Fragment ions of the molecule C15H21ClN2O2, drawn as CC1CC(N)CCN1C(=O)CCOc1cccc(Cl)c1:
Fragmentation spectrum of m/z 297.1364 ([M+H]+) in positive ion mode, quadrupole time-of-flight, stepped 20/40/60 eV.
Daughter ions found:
75.0229(37) <C6H3+>,
77.0388(43) <C6H5+>,
98.0968(1000) <C6H12N+>,
111.0000(436) <C6H4Cl+>,
113.0155(82) <C6H6Cl+>,
115.1232(70) <C6H15N2+>,
139.0063(27),
141.0108(309) <C7H6ClO+>,
152.1080(48) <C9H14NO+>,
169.1341(84) <C9H17N2O+>,
183.0215(109) <C9H8ClO2+>,
280.1106(370) <C15H19ClNO2+>,
297.1373(803) <C15H22ClN2O2+>
CCS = 173.2
